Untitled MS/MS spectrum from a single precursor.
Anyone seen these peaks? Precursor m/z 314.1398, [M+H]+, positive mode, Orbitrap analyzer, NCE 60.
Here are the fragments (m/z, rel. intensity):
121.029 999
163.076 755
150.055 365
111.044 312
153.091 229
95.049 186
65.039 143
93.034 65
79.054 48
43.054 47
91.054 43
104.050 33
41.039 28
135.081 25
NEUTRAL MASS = 313.1314
FRAGMENTS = 163.076 C10H11O2+; 150.055 C8H8NO2+; 121.029 C7H5O2+; 95.049 C6H7O+; 65.039 C5H5+
FORMULA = C18H19NO4
SMILES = CCCOc1cccc(C(=O)Nc2ccc3c(c2)OCCO3)c1
